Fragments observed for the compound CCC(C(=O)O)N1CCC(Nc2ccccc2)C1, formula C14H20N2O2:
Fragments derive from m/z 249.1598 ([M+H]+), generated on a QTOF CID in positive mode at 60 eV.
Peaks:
dominant: 70.0659 [C4H8N+]; 77.0391 [C6H5+]; 91.0542 [C7H7+]; 96.0811 [C6H10N+]; 106.0658 [C7H8N+]; 117.0574 [C8H7N+]; 118.0655 [C8H8N+]; 130.0656 [C9H8N+]
intermediate: 68.0494 [C4H6N+]; 79.0543 [C6H7+]; 82.0658 [C5H8N+]; 92.0506 [C6H6N+]; 93.0568 [C6H7N+]; 94.0658 [C6H8N+]; 104.0498 [C7H6N+]; 110.0966 [C7H12N+]; 116.0505 [C8H6N+]; 119.0604; 133.0760 [C8H9N2+]; 134.0839 [C8H10N2+]
Collision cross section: 157.5
